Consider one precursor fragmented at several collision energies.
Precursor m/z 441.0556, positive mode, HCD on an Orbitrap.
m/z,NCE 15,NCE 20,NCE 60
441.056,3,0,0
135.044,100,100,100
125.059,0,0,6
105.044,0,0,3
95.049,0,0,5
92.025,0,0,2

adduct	[M+H]+
fragments	135.044 C8H7O2+
formula	C20H17BrN4O3
smiles	COc1ccc(C(=O)Nc2nccnc2C(=O)NCc2ccc(Br)cc2)cc1
name	N-[(4-BROMOPHENYL)METHYL]-3-(4-METHOXYBENZAMIDO)PYRAZINE-2-CARBOXAMIDE
